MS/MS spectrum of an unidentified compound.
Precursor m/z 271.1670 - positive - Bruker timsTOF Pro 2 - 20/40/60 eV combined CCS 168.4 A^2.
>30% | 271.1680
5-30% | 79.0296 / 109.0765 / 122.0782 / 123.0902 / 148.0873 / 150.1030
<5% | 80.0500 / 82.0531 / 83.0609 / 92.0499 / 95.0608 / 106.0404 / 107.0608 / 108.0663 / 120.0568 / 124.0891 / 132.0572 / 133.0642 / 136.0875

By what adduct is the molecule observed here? [M+H]+. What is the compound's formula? C14H18N6. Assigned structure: Cc1cc(N2CCN(c3cnccn3)CC2)nc(C)n1.
